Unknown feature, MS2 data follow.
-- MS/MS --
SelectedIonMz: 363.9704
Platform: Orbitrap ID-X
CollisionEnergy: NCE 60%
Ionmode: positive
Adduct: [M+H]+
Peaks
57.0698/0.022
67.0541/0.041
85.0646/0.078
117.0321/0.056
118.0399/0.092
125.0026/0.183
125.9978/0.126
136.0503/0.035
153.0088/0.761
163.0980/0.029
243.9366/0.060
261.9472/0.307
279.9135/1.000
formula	C11H11ClIN3O
smiles	Clc1ccc2c(n1)c(I)nn2C1CCCCO1
